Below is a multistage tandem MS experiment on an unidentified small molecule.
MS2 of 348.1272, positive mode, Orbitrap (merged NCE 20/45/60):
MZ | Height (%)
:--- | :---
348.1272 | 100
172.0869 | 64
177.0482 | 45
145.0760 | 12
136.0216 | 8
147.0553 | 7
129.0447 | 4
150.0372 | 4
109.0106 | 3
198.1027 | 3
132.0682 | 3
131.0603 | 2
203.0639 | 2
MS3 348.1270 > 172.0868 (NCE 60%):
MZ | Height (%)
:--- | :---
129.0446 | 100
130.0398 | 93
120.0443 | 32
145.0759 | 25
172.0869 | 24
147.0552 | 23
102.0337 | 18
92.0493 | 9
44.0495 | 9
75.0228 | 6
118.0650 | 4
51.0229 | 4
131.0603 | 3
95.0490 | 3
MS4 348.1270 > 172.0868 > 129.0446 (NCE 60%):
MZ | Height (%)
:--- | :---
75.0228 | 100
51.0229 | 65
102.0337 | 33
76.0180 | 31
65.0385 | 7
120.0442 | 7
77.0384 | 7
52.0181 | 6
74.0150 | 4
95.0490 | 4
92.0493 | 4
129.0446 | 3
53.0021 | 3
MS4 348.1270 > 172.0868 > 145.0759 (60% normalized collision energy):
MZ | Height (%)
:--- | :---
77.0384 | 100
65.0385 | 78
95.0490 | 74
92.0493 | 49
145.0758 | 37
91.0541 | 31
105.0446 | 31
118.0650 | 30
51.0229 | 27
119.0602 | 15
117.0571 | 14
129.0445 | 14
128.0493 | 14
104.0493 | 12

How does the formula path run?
C19H18N5S+ -(C9H8N2S)-> C10H10N3+ -(C2H5N)-> C8H5N2+
C19H18N5S+ -(C9H8N2S)-> C10H10N3+ -(CHN)-> C9H9N2+
Precursor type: [M+H]+
Q: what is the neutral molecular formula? C19H17N5S
2D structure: c1ccc2nc(N3CCN(c4nsc5ccccc45)CC3)cnc2c1
